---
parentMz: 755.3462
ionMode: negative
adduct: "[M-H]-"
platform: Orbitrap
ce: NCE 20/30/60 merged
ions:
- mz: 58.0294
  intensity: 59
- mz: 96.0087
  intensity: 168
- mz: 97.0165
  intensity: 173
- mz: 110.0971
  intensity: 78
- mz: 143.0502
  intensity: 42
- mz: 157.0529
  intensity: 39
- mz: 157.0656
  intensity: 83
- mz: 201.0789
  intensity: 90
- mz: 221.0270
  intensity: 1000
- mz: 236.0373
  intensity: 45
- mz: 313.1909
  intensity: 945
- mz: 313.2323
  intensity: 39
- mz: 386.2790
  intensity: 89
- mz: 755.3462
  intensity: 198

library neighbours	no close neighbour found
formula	C42H52N4O7S
groups	amide, methoxy, tertiary amine, sulfonamide, benzene ring, piperidine
smiles	COc1ccc2cc(S(=O)(=O)NC(CC(=O)NC(Cc3ccc(CN4C(C)CCCC4C)cc3)C(=O)N(C)C(C)C)c3ccc4c(c3)OCO4)ccc2c1
